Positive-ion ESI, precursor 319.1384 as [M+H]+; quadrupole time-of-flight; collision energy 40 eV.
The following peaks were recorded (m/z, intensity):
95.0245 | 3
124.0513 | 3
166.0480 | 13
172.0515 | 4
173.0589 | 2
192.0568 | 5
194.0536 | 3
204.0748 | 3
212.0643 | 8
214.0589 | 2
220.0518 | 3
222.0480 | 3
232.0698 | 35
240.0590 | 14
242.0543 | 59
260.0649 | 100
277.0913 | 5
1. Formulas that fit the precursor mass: C13H17F3N4O2 (+2.4 ppm), C12H22ClF3N2O2 (-3.4 ppm), C13H25F3OS2 (+3.9 ppm), C8H20F2N6O3S (+8.0 ppm); 44 CHNOPSFCl formulas within 10 ppm
2. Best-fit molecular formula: C13H17F3N4O2
3. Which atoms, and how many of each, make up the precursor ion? C13H18F3N4O2+
4. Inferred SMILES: CC(C)Oc1nccnc1N1CC(C(N)=O)C(C(F)(F)F)C1
5. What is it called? (3S,4S)-1-[3-(propan-2-yloxy)pyrazin-2-yl]-4-(trifluoromethyl)pyrrolidine-3-carboxamide
